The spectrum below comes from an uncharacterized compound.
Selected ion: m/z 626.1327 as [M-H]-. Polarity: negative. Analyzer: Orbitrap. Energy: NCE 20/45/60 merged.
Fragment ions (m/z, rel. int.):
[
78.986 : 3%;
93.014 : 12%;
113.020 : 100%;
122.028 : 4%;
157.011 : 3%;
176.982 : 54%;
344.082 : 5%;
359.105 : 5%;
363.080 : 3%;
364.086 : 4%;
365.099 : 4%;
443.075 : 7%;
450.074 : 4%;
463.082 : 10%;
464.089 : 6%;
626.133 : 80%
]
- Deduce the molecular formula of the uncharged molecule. C29H27F2N5O5S2
- Elucidated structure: COc1ncc(-c2ccc3nccc(C#CCN4CCN(S(C)(=O)=O)CC4)c3c2)cc1NS(=O)(=O)c1ccc(F)cc1F
